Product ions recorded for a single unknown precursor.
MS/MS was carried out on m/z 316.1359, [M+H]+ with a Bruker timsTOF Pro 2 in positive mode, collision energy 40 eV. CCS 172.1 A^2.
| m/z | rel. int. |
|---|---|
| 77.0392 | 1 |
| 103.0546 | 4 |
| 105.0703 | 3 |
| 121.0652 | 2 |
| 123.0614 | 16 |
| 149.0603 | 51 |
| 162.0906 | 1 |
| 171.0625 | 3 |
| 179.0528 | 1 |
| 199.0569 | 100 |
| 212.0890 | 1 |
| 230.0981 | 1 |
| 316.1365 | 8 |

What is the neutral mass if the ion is [M+H]+? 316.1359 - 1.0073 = 315.1286 Da.
Elemental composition C15H19F2NO4 (+1.3 ppm, RDBE 6), picked from 40 formulas within 10 ppm.
Product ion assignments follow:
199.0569 C10H9F2O2+, loss of C5H11NO2
105.0703 C8H9+, loss of C7H11F2NO4
103.0546 C8H7+, loss of C7H13F2NO4
Answer: C15H19F2NO4, Cc1cc(C(=O)N(C)C2COCC2O)cc(C)c1OC(F)F
